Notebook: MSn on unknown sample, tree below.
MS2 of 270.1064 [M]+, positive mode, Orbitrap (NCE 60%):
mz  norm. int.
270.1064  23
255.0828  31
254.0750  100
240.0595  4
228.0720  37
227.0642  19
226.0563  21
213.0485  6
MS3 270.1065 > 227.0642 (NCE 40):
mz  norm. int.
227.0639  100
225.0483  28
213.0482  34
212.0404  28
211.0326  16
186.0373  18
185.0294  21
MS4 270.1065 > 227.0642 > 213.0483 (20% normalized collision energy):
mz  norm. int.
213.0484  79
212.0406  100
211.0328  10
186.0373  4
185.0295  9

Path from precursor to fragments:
C15H16N3S+ -(C2H5N)-> C13H11N2S+ -(CH2)-> C12H9N2S+
Question: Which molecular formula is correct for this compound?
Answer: C15H16N3S+
Question: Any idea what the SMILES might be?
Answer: CNc1ccc2nc3ccc(=[N+](C)C)cc-3sc2c1
